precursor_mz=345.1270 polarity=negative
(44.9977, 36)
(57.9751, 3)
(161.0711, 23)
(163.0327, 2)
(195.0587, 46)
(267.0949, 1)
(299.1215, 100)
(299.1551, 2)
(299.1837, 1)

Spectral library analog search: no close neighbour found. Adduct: [M+HCOO]-. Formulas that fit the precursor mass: C19H21ClO (+2.3 ppm), C10H17FN8S (+2.4 ppm), C17H20N2OS (-2.8 ppm), C11H19F3N2O4 (-3.0 ppm); 19 CHNOPSFCl formulas within 5 ppm. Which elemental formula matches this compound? C17H20N2OS. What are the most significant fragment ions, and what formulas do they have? 299.1215 C17H19N2OS-, 195.0587 C9H11N2OS-. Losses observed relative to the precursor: CH2O2 (formic acid from the adduct) to 299.1215. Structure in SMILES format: COc1ccccc1CNC(=S)NCCc1ccccc1. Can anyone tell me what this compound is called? Thiourea, 1-(2-methoxybenzyl)-3-phenethyl-. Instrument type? Orbitrap ID-X. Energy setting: stepped or merged NCE 15/20/60.
